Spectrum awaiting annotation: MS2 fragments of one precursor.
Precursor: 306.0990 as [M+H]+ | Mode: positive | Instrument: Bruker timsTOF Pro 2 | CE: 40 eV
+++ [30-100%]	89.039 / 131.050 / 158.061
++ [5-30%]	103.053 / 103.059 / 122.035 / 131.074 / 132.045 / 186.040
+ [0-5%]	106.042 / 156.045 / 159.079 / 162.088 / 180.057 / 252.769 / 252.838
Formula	C16H11N5O2
Smiles	Cn1c(-c2nc(-c3ccncn3)no2)cc2ccccc2c1=O
Name	2-methyl-3-[3-(pyrimidin-4-yl)-1,2,4-oxadiazol-5-yl]-1,2-dihydroisoquinolin-1-one
